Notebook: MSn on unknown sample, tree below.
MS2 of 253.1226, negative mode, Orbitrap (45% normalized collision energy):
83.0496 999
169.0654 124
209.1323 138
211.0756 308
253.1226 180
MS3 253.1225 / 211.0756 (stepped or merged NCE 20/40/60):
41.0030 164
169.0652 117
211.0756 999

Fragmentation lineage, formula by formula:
C17H17O2-, minus C3H6 gives C14H11O2-
Q: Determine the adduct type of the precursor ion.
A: [M-H]-
Q: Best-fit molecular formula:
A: C17H18O2
Q: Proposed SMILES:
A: CC(C)c1c(O)cc(C=Cc2ccccc2)cc1O
Q: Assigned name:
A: Benvitimod
